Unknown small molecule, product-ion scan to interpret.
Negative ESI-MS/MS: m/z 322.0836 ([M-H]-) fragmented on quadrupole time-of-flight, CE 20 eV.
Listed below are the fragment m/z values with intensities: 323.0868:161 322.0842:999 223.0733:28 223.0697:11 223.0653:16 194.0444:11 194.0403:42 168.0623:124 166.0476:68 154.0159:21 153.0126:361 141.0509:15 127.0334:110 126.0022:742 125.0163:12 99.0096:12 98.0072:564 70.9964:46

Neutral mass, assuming [M-H]-: 322.0836 + 1.0073 = 323.0909 Da.
Formula: C15H15F2N3OS, +1.5 ppm, RDBE 9 (one of 65 candidates at 10 ppm).
Candidate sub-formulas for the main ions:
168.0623 C9H8F2N-, loss of C6H6N2OS
166.0476 C9H6F2N-, loss of C6H8N2OS
153.0126 C6H5N2OS-, loss of C9H9F2N
127.0334 C5H7N2S-, loss of C10H7F2NO
126.0022 C5H4NOS-, loss of C10H10F2N2
98.0072 C4H4NS-, loss of C11H10F2N2O
Result: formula C15H15F2N3OS, SMILES Cc1ncsc1CNC(=O)N1CCc2c(F)cc(F)cc2C1
